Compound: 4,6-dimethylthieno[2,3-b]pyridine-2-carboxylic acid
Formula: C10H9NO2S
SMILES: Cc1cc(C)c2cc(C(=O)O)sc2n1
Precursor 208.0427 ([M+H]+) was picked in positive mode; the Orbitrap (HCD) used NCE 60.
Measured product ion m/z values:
s, > 30 %: 149.0293 [C8H7NS+], 164.0528 [C9H10NS+] | m, 5–30 %: 44.9792, 79.0539, 91.0539, 95.0489, 103.0540, 104.0492, 118.0649, 120.0805, 121.0105, 122.0057, 130.0650, 131.0728, 148.0214 [C8H6NS+], 162.0372 [C9H8NS+], 163.0450 [C9H9NS+], 166.0322 [C8H8NOS+], 208.0430 [C10H10NO2S+] | w, ≤ 5 %: 122.0182
